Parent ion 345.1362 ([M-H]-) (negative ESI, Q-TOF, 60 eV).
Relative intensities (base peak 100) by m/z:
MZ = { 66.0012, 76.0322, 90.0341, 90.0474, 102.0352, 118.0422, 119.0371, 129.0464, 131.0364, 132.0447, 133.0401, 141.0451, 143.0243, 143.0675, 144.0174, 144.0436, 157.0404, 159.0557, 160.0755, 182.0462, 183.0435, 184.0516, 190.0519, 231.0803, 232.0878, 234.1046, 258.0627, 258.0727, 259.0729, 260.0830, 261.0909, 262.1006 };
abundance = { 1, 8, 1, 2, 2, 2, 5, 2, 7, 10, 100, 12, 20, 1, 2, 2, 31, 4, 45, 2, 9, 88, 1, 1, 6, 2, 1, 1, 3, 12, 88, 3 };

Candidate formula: C20H18N4O2
Identify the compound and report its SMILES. c1nccn1-c1cccc(NC(=O)c2ccc(C(=O)NC3CC3)cc2)c1
